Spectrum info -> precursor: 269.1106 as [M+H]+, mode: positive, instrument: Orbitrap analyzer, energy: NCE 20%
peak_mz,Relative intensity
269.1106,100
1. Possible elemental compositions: C16H16N2S (-0.4 ppm), C10H15F3N2O3 (-0.6 ppm), C6H14F2N8S (+1.1 ppm), C12H19ClF2O2 (-3.1 ppm), C13H17FN2OS (-4.6 ppm); 11 CHNOPSFCl formulas within 5 ppm
2. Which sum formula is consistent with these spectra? C16H16N2S
